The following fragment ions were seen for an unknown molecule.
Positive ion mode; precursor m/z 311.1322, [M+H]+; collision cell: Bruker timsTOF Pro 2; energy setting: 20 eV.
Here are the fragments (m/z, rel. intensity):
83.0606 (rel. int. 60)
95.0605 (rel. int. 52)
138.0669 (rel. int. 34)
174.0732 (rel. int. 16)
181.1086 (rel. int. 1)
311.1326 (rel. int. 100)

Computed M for [M+H]+: 311.1322 - 1.0073 = 310.1249
37 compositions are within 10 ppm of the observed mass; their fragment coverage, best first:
C11H17F3N4O3 -1.1 ppm, 100%
C14H16F2N4O2 +2.6 ppm, 100%
C13H18N4O5 -9.0 ppm, 100%
C9H14F4N8 -9.1 ppm, 100%
The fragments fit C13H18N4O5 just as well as C14H16F2N4O2, but the true formula is C14H16F2N4O2 (+2.6 ppm, RDBE 8).
Going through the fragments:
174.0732 C8H10F2NO+, loss of C6H7N3O
95.0605 C5H7N2+, loss of C9H10F2N2O2
83.0606 C4H7N2+, loss of C10H10F2N2O2
Annotated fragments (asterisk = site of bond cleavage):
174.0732 *NCCOc1ccc(F)c(F)c1
95.0605 *Cc1cnn(C)c1
83.0606 *c1cnn(C)c1
The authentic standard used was 1-[2-(3,4-difluorophenoxy)ethyl]-3-[(1-methyl-1H-pyrazol-4-yl)methyl]urea, C14H16F2N4O2, SMILES Cn1cc(CNC(=O)NCCOc2ccc(F)c(F)c2)cn1.
